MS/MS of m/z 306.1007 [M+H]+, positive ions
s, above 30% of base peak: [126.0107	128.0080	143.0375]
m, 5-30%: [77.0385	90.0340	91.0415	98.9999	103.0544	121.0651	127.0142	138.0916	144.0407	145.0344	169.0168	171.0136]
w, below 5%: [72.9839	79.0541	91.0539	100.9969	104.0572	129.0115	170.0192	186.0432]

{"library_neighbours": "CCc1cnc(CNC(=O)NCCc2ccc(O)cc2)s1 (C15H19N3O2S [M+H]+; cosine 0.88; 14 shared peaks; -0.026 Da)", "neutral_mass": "305.0931", "formula": "C15H16ClN3O2", "fragments": "169.0168 C7H6ClN2O+, 143.0375 C6H8ClN2+, 126.0107 C6H5ClN+", "groups": "alcohol; urea; benzene ring; pyridine; aryl chloride", "name": "3-[(5-chloropyridin-2-yl)methyl]-1-[(1S)-2-hydroxy-1-phenylethyl]urea", "smiles": "O=C(NCc1ccc(Cl)cn1)NC(CO)c1ccccc1", "instrument": "Bruker timsTOF Pro 2", "collision_energy": "20/40/60 eV combined", "ccs": "171.2"}
